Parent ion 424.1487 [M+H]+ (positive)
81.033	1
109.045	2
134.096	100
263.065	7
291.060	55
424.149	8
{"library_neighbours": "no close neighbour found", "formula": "C23H22FN3O2S", "smiles": "Cc1[nH]c(SCc2ccccc2F)nc(=O)c1CC(=O)N1CCc2ccccc2C1", "instrument": "Orbitrap ID-X", "collision_energy": "NCE 15"}
